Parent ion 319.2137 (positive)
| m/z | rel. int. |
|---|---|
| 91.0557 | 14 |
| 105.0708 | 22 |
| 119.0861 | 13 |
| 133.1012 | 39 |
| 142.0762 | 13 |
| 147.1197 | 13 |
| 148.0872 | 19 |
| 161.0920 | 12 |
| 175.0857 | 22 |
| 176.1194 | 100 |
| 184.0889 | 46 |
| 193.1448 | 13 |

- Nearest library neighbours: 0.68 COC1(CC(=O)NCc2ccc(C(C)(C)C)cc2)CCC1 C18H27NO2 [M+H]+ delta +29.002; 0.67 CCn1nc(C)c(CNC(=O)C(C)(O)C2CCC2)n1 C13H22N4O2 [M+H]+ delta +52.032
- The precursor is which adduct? [M+H]+
- Possible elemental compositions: C15H31N2O3P (-2.5 ppm), C17H26N4O2 (+2.7 ppm), C17H34OS2 (+4.1 ppm), C22H26N2 (-10.0 ppm); 14 CHNOPSFCl formulas within 10 ppm
- Formula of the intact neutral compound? C17H26N4O2
- Translate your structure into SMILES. C1(=C(C)C(=O)NCC2CC(c3nnc(CC)[nH]3)CC2O)CCC1
- Which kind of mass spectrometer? Bruker timsTOF Pro 2
- Energy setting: 40 eV
- Collision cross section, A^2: 266.8
